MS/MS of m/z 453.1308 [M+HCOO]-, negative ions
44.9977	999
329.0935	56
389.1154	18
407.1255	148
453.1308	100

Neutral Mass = 408.1340
Candidate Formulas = C23H16N6O2 (-2.1 ppm), C12H26F2N4O5S2 (+3.3 ppm), C21H25ClO6 (-3.4 ppm); 93 CHNOPSFCl formulas within 5 ppm
Formula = C21H25ClO6
Precursor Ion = C22H26ClO8-
Neutral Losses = CH2O2 (formic acid from the adduct) to 407.1255
Class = Organic oxygen compounds > Organooxygen compounds > Carbohydrates and carbohydrate conjugates
Smiles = C(C)Oc1ccc(Cc2cc(C3OC(CO)C(O)C(O)C3O)ccc2Cl)cc1
Name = Dapagliflozin
Instrument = Orbitrap ID-X
Collision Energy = 15% (normalized)
